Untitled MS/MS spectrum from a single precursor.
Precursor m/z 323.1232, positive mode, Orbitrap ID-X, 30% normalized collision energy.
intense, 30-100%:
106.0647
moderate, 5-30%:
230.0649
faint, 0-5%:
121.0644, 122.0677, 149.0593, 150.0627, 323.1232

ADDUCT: [M+H]+
NEUTRAL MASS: 322.1154
FORMULA: C14H13F3N6
RDBE: 10
GROUPS: pyridine; trifluoromethyl
SMILES: CN(CCc1ccncc1)c1ccc2nnc(C(F)(F)F)n2n1
